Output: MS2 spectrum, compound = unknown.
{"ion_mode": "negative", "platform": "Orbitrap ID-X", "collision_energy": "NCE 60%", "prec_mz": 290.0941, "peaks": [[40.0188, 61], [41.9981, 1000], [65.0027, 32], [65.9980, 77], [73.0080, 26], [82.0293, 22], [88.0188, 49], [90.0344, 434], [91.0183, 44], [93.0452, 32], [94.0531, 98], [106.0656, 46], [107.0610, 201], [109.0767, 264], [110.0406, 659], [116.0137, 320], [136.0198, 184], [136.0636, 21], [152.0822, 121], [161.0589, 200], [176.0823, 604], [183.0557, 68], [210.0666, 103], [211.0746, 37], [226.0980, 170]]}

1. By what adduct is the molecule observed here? [M-H]-
2. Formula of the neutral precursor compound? C14H14FN3O3
3. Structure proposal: Cc1nn(C)c(C)c1C(=O)Nc1ccc(F)c(C(=O)O)c1
